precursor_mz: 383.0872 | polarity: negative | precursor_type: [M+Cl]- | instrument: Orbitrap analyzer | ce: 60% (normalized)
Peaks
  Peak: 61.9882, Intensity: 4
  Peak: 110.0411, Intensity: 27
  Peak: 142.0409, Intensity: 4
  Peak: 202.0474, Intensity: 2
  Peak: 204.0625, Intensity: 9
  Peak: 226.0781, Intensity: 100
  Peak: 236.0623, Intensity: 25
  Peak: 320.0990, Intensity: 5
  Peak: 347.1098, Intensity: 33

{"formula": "C20H14F2N4", "smiles": "Fc1ccc(Nc2nc3ccccc3nc2Nc2ccc(F)cc2)cc1", "name": "N2,N3-bis(4-fluorophenyl)quinoxaline-2,3-diamine"}
